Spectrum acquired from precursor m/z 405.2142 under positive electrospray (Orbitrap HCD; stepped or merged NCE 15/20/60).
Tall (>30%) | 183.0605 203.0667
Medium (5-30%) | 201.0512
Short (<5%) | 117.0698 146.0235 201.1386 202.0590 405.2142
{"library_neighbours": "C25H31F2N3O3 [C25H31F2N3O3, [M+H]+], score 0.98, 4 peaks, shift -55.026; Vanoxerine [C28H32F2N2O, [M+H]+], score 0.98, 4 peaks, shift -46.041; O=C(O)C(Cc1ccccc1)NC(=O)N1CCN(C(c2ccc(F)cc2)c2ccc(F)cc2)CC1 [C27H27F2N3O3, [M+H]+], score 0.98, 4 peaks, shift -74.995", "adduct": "[M+H]+", "candidate_formulas": "C16H35F2N2O3PS (-1.2 ppm), C26H26F2N2 (+1.3 ppm), C18H33N2O6P (-1.7 ppm), C15H29ClN8O3 (+4.5 ppm); 44 CHNOPSFCl formulas within 5 ppm", "formula": "C26H26F2N2", "fragments": "203.0667 C13H9F2+, 201.0512 C13H7F2+, 183.0605 C13H8F+", "rdbe": "14", "class": "Benzenoids > Benzene and substituted derivatives > Diphenylmethanes", "smiles": "Fc1ccc(C(c2ccc(F)cc2)N2CCN(CC=Cc3ccccc3)CC2)cc1", "name": "flunarizine"}
